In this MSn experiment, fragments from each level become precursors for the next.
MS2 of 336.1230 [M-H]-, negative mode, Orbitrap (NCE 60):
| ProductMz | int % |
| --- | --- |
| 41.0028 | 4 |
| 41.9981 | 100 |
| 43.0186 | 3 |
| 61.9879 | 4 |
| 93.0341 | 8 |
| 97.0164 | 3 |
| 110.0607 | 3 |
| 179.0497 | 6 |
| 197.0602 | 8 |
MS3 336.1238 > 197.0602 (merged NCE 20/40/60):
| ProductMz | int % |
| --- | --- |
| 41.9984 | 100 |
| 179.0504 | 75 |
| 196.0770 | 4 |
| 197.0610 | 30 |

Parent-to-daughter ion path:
C20H18NO4- -(C7H9NO2)-> C13H9O2-
Formula: C20H19NO4
Smiles: O=C(O)c1ccccc1-c1ccccc1C(=O)NC1CC2CCC1O2
